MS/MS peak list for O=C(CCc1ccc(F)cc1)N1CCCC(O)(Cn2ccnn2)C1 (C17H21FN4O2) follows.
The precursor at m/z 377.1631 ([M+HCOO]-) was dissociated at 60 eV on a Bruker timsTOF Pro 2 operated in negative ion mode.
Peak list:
- large [above 30% of base peak]: 160.079,123.093,96.045 [C5H6NO-],68.025 [C2H2N3-]
- medium [5-30%]: 201.100,142.066 [C10H8N-]
- small [below 5%]: 315.147,233.086,151.106,125.095,79.029 [C4H3N2-]
Collision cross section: 184.9
